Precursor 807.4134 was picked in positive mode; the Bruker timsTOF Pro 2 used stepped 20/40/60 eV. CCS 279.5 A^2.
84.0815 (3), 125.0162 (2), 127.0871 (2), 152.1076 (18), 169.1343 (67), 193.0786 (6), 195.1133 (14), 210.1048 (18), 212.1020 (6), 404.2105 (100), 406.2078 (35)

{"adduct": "[2M+H]+", "formula": "C22H30ClN3O2", "precursor_ion": "C44H61Cl2N6O4+", "fragments": "404.2105 C22H31ClN3O2+, 210.1048 C12H17ClN+, 195.1133 C10H15N2O2+, 169.1343 C9H17N2O+, 152.1076 C9H14NO+", "groups": "amide; urea; benzene ring; piperidine; aryl chloride", "smiles": "O=C(NCC1(c2cccc(Cl)c2)CCCC1)NC1CCN(C(=O)C2CC2)CC1"}
